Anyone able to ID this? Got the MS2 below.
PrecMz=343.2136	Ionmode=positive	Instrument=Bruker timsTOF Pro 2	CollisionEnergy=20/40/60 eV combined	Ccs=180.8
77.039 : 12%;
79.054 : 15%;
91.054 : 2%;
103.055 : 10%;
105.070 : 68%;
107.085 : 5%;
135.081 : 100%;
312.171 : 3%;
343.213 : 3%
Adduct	[M+H]+
Formula	C19H26N4O2
Smiles	COc1ccc(C)cc1CNC1CCC(=O)N(C)C1c1ccnn1C
